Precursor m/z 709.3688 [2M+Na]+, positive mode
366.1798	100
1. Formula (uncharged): C19H25N3O3
2. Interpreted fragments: 366.1798 C19H25N3NaO3+
3. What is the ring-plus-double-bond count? 9
4. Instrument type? Bruker timsTOF Pro 2
5. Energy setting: 40 eV
6. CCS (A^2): 257.4
